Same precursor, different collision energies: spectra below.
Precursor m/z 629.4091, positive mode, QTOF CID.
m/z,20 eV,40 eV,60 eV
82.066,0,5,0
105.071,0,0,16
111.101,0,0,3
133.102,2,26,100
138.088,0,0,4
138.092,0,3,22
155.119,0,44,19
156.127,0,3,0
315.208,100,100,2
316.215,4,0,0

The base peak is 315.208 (C19H27N2O2+) when the collision energy is low and 133.102 (C10H13+) when it is high.
1. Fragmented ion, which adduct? [2M+H]+
2. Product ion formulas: 315.208 C19H27N2O2+, 155.119 C8H15N2O+, 138.092 C8H12NO+, 133.102 C10H13+, 105.071 C8H9+
3. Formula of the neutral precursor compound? C19H26N2O2
4. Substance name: 2-methyl-2-(2-methylphenyl)-N-{6-oxo-5-azaspiro[3.5]nonan-9-yl}propanamide
5. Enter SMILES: Cc1ccccc1C(C)(C)C(=O)NC1CCC(=O)NC12CCC2
